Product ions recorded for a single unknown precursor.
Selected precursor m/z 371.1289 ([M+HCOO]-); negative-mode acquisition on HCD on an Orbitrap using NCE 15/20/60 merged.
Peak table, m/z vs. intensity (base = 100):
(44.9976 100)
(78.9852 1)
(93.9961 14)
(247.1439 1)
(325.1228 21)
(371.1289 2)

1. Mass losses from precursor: CH2O2 (formic acid from the adduct) to 325.1228
2. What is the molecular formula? C15H22N2O4S
3. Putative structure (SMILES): COc1ccc(CNC(=O)C2CCN(S(C)(=O)=O)CC2)cc1
